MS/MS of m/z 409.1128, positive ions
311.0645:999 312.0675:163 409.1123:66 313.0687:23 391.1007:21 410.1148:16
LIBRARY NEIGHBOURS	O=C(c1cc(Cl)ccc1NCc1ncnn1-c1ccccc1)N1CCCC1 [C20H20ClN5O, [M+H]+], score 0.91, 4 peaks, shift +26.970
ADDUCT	[M+H]+
FORMULA	C18H15F3N4O4
PRECURSOR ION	C18H16F3N4O4+
FRAGMENTS	311.0645 C14H10F3N2O3+
SMILES	CCOC(=O)c1cnn(-c2ccc(C(=O)NCc3ccon3)cc2)c1C(F)(F)F
INSTRUMENT	Bruker timsTOF Pro 2
COLLISION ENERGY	20 eV
CCS	198.7
